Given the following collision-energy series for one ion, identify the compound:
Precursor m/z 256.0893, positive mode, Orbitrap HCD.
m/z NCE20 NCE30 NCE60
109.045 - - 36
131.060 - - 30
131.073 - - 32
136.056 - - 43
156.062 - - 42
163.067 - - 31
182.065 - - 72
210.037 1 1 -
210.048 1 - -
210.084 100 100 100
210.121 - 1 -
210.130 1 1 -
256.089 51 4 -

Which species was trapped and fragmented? [M+H]+
Fragmentation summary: 210.084 C10H10F2N3+; 163.067 C9H8FN2+; 131.060 C8H7N2+
Top-ranked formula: C11H11F2N3O2
Molecular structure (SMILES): Cc1cc(C(F)F)c2c(C)nn(CC(=O)O)c2n1
